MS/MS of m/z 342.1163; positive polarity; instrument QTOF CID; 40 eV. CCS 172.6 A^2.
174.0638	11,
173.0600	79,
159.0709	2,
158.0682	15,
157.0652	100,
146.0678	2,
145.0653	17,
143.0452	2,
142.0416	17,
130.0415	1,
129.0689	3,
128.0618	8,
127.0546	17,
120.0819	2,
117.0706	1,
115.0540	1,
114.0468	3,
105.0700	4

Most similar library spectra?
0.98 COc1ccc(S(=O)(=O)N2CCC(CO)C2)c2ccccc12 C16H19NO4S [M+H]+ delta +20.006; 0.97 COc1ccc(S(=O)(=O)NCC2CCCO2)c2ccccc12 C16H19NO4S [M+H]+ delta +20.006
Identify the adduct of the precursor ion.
[M+H]+
Computed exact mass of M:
341.1086
State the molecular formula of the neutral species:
C19H19NO3S
Resolved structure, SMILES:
COc1ccc(S(=O)(=O)NCCc2ccccc2)c2ccccc12
What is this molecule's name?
4-methoxy-N-(2-phenylethyl)naphthalene-1-sulfonamide
